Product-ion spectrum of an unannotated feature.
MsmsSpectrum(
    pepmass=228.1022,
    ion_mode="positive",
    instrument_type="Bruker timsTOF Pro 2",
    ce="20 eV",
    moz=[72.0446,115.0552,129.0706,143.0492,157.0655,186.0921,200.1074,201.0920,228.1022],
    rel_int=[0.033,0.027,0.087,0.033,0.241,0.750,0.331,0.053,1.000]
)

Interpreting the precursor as [M+H-CH3OH]+ gives M = 228.1022 + 31.0189, i.e. 259.1211 Da.
Accurate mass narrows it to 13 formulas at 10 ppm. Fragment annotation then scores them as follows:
C6H19FN5O3P +0.7 ppm, 98%
C15H17NO3 +1.1 ppm, 100%
C9H18N5O2P +5.1 ppm, 100%
C10H17F4NO2 +6.2 ppm, 98%
C8H14FN7O2 +7.1 ppm, 100%
Result: C15H17NO3 (+1.1 ppm, RDBE 8). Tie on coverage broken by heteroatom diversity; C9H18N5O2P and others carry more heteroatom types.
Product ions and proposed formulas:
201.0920 C13H13O2+, loss of hydrogen cyanide (CHN)
200.1074 C13H14NO+, loss of carbon monoxide (CO)
186.0921 C12H12NO+, loss of C2H2O
157.0655 C11H9O+, loss of C3H5NO
143.0492 C10H7O+, loss of C4H7NO
129.0706 C10H9+, loss of C4H5NO2
72.0446 C3H6NO+, loss of C11H8O
Pretty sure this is COCCN1C(=O)CC2(CCc3ccccc32)C1=O - formula checks out as C15H17NO3.
